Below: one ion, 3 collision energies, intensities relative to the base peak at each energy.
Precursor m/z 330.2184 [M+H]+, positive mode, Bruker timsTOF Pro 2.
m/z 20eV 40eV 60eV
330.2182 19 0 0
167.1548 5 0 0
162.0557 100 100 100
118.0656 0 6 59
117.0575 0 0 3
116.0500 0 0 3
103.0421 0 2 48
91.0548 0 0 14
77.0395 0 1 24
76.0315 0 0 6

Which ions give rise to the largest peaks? 162.0557 C9H8NO2+, 118.0656 C8H8N+, 103.0421 C7H5N+, 91.0548 C7H7+, 77.0395 C6H5+. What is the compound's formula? C19H27N3O2. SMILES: CN1CCN(Cc2ccc3c(c2)oc(=O)n3C)C2(CCCCC2)C1.
